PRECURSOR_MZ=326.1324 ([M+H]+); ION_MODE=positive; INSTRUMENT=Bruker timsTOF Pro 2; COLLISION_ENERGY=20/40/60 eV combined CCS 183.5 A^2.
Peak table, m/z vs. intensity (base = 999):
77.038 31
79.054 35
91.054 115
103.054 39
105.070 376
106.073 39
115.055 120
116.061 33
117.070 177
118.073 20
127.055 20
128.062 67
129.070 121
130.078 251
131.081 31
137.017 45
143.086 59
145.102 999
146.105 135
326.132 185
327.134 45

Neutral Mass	325.1249
Candidate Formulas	C18H19N3OS (+0.7 ppm), C23H16FN (-4.8 ppm), C12H21ClF5NO (+6.0 ppm); 46 CHNOPSFCl formulas within 10 ppm
Formula	C18H19N3OS
Precursor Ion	C18H20N3OS+
Fragments	145.102 C11H13+, 130.078 C10H10+, 129.070 C10H9+, 117.070 C9H9+, 105.070 C8H9+
Diagnostic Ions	91.054 = benzyl/tropylium
Smiles	Cc1ccccc1C(NC(=O)Cc1cn2ccsc2n1)C1CC1
